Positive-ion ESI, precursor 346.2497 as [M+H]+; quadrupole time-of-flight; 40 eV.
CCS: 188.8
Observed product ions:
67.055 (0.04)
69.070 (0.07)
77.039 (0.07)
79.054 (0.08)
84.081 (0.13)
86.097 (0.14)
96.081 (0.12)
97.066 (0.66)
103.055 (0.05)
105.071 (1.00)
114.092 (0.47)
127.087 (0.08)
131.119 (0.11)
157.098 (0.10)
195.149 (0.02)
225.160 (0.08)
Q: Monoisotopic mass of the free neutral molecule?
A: 345.2416
Q: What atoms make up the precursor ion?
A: C20H32N3O2+
Q: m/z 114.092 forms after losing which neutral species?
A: C14H20N2O
Q: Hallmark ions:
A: 77.039 = phenyl
Q: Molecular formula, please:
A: C20H31N3O2
Q: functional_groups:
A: secondary amine, urea, benzene ring
Q: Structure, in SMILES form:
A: C1CC1C(C)NC(=O)NCC1(NC(C)c2ccccc2)CCOCC1
Q: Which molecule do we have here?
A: 3-(1-cyclopropylethyl)-1-({4-[(1-phenylethyl)amino]oxan-4-yl}methyl)urea
